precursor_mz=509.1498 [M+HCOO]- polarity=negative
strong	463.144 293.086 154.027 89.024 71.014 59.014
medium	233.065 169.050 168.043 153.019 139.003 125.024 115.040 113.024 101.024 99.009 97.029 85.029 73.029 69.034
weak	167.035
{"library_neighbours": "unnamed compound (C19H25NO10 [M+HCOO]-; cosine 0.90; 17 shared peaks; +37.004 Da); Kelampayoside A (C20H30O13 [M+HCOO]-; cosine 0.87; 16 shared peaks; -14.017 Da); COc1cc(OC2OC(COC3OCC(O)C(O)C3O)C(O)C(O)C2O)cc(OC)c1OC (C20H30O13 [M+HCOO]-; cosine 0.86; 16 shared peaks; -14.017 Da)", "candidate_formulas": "C13H26F6N4O5S (-2.6 ppm), C19H28O13 (-3.0 ppm), C27H23F3N2S (-3.9 ppm), C21H22F6N2O3 (-4.0 ppm); 147 CHNOPSFCl formulas within 5 ppm", "formula": "C19H28O13", "fragments": "463.144 C19H27O13-, 71.014 C3H3O2-, 59.014 C2H3O2-", "class": "Organooxygen compounds / Carbohydrates and carbohydrate conjugates", "smiles": "COc1cc(OC2OC(COC3OCC(O)(CO)C3O)C(O)C(O)C2O)cc(OC)c1O", "instrument": "Orbitrap ID-X, MSn scans merged into one pseudo-MS2", "collision_energy": "merged NCE 15/20/40/60"}
